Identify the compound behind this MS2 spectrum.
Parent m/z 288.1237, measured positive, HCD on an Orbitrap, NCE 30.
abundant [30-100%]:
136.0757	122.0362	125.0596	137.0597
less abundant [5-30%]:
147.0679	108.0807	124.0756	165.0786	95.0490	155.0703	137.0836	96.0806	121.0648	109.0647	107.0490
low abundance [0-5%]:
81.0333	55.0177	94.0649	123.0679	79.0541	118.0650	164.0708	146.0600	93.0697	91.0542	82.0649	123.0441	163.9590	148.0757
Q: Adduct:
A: [M+H-H2O]+
Q: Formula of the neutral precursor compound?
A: C16H19NO5
Q: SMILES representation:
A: COc1ccccc1OCC(=O)NCC(C)(O)c1ccco1
